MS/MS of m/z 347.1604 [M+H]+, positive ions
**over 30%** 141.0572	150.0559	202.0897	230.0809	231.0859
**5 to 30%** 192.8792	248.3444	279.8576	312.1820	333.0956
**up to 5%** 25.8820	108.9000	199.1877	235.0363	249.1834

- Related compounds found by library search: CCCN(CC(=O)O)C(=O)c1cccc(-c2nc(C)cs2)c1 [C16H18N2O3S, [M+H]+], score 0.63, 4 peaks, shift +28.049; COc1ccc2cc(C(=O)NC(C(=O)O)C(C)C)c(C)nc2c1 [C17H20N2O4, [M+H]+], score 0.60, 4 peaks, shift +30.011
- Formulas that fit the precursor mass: C18H22N2O5 (+0.7 ppm), C16H27O6P (-4.0 ppm), C13H20F2N6O3 (-9.7 ppm); 68 CHNOPSFCl formulas within 10 ppm
- Formula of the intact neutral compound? C18H22N2O5
- Does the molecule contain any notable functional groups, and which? ester, amide, methoxy, benzene ring
- SMILES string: C1(C(=O)Nc2ccc(OC)cc2C(=O)NC2CC2)CC(C(=O)OC)C1
- Instrument: Bruker timsTOF Pro 2
- Collision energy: 40 eV
- Collision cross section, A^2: 264.0
